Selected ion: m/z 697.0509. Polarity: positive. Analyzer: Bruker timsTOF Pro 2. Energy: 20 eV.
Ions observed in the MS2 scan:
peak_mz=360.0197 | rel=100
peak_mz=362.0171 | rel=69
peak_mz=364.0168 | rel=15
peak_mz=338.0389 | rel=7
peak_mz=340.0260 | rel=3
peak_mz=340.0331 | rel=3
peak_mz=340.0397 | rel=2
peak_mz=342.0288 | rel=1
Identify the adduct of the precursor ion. [2M+Na]+. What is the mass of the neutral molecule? 337.0306. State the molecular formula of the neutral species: C13H17Cl2NO3S. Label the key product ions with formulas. 360.0197 C13H17Cl2NNaO3S+.
